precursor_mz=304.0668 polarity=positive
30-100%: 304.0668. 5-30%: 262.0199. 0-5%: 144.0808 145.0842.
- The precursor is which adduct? [M+H]+
- Exact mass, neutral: 303.0597
- What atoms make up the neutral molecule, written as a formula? C15H14ClN3S
- Output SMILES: c1c(-c2ccc(Cl)cc2)sc2c(NC(C)C)ncnc12
- Instrument: Orbitrap ID-X
- CE: NCE 20%
